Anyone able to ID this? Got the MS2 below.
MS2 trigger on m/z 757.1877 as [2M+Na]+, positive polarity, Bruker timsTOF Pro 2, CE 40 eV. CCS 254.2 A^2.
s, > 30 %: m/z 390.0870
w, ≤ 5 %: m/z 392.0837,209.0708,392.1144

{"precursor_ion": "C38H34N6NaO6S2+", "formula": "C19H17N3O3S", "smiles": "CN(Cc1coc(-c2ccccc2)n1)S(=O)(=O)Cc1ccccc1C#N"}
